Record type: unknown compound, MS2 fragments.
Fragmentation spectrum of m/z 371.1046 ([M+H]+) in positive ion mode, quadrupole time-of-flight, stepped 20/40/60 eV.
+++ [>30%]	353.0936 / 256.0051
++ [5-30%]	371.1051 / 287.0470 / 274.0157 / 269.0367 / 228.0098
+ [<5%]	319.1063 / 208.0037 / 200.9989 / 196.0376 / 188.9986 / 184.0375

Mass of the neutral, [M+H]+ basis: 371.1046 - 1.0073 = 370.0973 Da
Formula: C17H17F3N2O2S, +2.8 ppm, RDBE 9 (one of 142 candidates at 10 ppm).
Breaking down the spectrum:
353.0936 C17H16F3N2OS+, loss of water (H2O)
287.0470 C12H10F3N2OS+, loss of C5H8O
269.0367 C12H8F3N2S+, loss of C5H10O2
256.0051 C11H5F3NOS+, loss of C6H13NO
228.0098 C10H5F3NS+, loss of C7H13NO2
Fragment-to-structure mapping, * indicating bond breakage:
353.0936 *CC1(CN(C)C(=O)c2csc(-c3cccc(C(F)(F)F)c3)n2)CC1
287.0470 *N(C)C(=O)c1csc(-c2cccc(C(F)(F)F)c2)n1
256.0051 *C(=O)c1csc(-c2cccc(C(F)(F)F)c2)n1
228.0098 *c1csc(-c2cccc(C(F)(F)F)c2)n1
Our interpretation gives N-{[1-(hydroxymethyl)cyclopropyl]methyl}-N-methyl-2-[3-(trifluoromethyl)phenyl]-1,3-thiazole-4-carboxamide (C17H17F3N2O2S): CN(CC1(CO)CC1)C(=O)c1csc(-c2cccc(C(F)(F)F)c2)n1
